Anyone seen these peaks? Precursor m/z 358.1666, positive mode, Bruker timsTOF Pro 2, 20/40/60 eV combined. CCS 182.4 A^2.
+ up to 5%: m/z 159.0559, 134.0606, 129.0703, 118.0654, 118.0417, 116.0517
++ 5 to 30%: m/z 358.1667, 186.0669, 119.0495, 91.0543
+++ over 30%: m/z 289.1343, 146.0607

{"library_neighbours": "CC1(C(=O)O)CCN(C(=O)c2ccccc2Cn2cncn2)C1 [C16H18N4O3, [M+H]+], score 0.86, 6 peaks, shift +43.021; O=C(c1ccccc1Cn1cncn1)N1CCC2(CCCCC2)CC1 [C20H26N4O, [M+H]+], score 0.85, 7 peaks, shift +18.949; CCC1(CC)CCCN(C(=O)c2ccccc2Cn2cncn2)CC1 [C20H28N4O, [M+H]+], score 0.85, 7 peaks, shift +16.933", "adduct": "[M+H]+", "formula": "C21H19N5O", "precursor_ion": "C21H20N5O+", "fragments": "289.1343 C19H17N2O+, 146.0607 C9H8NO+, 91.0543 C7H7+", "diagnostic_ions": "91.0543 = benzyl/tropylium", "groups": "amide, nitrile, benzene ring, pyrrolidine", "smiles": "N#CC1CN(C(=O)c2ccccc2Cn2cncn2)CC1c1ccccc1", "name": "(3S,4R)-4-phenyl-1-{2-[(1H-1,2,4-triazol-1-yl)methyl]benzoyl}pyrrolidine-3-carbonitrile"}
